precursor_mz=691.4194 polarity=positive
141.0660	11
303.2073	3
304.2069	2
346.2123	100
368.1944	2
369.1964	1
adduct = [2M+H]+
formula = C19H27N3O3
smiles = O=C(Nc1ccc(OCC2CCCCC2)cc1)C1CCCN1C(N)=O
instrument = Bruker timsTOF Pro 2
collision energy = 20 eV
ccs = 271.8
